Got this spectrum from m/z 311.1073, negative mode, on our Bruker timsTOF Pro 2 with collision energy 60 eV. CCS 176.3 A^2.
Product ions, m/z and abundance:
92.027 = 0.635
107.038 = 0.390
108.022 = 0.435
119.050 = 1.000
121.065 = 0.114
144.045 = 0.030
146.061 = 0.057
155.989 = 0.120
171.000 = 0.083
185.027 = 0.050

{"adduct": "[M-H]-", "formula": "C14H20N2O4S", "smiles": "CCOc1ccc(S(=O)(=O)NC2CCCC2C(N)=O)cc1", "name": "2-(4-ethoxybenzenesulfonamido)cyclopentane-1-carboxamide"}
